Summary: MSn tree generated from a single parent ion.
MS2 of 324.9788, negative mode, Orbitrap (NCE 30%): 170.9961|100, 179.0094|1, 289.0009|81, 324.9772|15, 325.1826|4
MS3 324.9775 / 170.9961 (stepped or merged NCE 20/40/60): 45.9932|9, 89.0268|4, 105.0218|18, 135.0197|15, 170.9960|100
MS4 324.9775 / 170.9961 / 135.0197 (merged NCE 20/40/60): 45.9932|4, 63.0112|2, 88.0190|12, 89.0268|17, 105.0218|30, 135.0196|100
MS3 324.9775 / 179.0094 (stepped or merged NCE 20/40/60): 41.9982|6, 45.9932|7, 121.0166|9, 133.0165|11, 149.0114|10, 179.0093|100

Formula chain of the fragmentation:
C13H7Cl2N2O4-, minus C7H3ClO2 gives C6H4ClN2O2-, minus ClH gives C6H3N2O2-
ADDUCT	[M-H]-
FORMULA	C13H8Cl2N2O4
CLASS	Anilides
NAME	niclosamide
SMILES	O=C(Nc1ccc([N+](=O)[O-])cc1Cl)c1cc(Cl)ccc1O
